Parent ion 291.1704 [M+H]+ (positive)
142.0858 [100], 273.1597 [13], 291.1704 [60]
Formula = C16H22N2O3
Precursor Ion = C16H23N2O3+
Fragments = 273.1597 C16H21N2O2+; 142.0858 C7H12NO2+
Neutral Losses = H2O (water) to 273.1597
Name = 1-{[(2,4-dimethylphenyl)carbamoyl]methyl}piperidine-4-carboxylic acid
Smiles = Cc1ccc(NC(=O)CN2CCC(C(=O)O)CC2)c(C)c1
Instrument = Orbitrap ID-X
Collision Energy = NCE 20
